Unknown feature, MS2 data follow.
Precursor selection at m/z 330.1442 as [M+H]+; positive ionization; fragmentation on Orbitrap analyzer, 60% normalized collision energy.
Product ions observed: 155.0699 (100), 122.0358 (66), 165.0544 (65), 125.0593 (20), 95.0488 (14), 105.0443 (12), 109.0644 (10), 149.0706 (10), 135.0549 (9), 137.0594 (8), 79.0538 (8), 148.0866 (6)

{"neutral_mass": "329.1376", "fragments": "165.0544 C9H9O3+; 125.0593 C7H9O2+; 109.0644 C7H9O+; 105.0443 C6H5N2+; 95.0488 C6H7O+", "formula": "C17H19N3O4", "smiles": "COc1cc(OC)cc(C(=O)NCCNC(=O)c2ccccn2)c1"}
